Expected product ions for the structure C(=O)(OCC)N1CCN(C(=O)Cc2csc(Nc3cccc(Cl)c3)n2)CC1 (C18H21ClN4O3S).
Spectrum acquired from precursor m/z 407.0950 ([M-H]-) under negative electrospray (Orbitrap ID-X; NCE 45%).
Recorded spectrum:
151.0059 100; 154.0420 3; 183.0586 9; 248.9883 28 C11H6ClN2OS-; 259.0359 3; 335.0726 12 C15H16ClN4OS-; 407.0945 8 C18H20ClN4O3S-
